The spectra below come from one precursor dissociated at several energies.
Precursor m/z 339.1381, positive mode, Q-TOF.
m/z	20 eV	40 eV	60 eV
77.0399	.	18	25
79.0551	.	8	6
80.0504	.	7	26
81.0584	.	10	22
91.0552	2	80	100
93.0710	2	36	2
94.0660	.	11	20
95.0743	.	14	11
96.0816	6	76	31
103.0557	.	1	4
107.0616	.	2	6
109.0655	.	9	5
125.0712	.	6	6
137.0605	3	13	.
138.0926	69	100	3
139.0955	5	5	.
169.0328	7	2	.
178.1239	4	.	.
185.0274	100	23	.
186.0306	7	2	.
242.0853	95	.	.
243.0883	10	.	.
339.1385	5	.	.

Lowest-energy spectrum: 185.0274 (C8H9O3S+) on top. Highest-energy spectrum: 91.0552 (C7H7+) on top.
- Give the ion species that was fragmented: [M+H]+
- Which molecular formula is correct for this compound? C16H22N2O4S
- Annotated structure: CCC(NS(=O)(=O)c1cc(C)ccc1OC)c1c(C)noc1C
